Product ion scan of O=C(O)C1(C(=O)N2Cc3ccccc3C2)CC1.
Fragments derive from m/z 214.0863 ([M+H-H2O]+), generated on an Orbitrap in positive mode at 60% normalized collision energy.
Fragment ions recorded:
69.0331[100.0%] 41.0384[73.6%] 118.0647[28.6%] 97.0280[24.9%] 91.0538[5.6%] 117.0570[5.1%] 70.0650[4.7%]
